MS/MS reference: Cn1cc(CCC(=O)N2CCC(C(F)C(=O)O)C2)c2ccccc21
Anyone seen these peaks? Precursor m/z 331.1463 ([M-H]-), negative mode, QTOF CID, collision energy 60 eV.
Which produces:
Dominant [30-100%]: 156.082	142.066	97.030 [C5H5O2-]	168.046 [C8H7FNO2-]
Intermediate [5-30%]: 153.058 [C11H7N-]	130.065 [C9H8N-]	181.058	90.036 [C3H5FNO-]	193.076 [C13H9N2-]	169.042	69.034 [C4H5O-]	140.049 [C10H6N-]
Collision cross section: 175.4
